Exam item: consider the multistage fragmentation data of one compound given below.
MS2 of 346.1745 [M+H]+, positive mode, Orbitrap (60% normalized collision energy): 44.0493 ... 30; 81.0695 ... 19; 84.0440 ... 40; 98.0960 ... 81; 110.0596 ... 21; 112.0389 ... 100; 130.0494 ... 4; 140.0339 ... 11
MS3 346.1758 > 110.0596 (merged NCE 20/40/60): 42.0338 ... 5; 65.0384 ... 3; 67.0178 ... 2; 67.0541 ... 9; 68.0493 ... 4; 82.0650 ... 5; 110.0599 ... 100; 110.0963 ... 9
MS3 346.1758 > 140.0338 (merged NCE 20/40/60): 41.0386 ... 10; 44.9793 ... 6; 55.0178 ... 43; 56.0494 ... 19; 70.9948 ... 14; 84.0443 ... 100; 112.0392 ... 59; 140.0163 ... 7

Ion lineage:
C18H24N3O4+ -(C12H16N2O3)-> C6H8NO+
C18H24N3O4+ -(C12H18N2O)-> C6H6NO3+
Which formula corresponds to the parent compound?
C18H23N3O4
What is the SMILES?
Cc1cc(OCC2CCCN(C(=O)CN3C(=O)CCC3=O)C2)ccn1
